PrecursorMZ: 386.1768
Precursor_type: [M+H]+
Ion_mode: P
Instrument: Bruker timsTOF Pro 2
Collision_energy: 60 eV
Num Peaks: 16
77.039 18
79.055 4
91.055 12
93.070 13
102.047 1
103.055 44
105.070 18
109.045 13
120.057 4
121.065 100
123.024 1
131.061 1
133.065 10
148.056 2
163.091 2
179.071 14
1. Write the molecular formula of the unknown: C22H24FNO4
2. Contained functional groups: carboxylic acid; amide; benzene ring; aryl fluoride
3. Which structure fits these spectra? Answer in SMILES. C1CCCC1(C(=O)NC(C)c1ccc(OCC(=O)O)cc1)c1ccc(F)cc1
4. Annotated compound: 2-[4-(1-{[1-(4-fluorophenyl)cyclopentyl]formamido}ethyl)phenoxy]acetic acid
